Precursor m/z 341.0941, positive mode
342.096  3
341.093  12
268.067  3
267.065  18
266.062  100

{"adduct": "[M+H]+", "formula": "C18H13FN2O4", "smiles": "NC(=O)COC(=O)c1ccccc1-c1ncc(-c2ccccc2F)o1", "instrument": "Bruker timsTOF Pro 2", "collision_energy": "20 eV", "ccs": "174.5"}
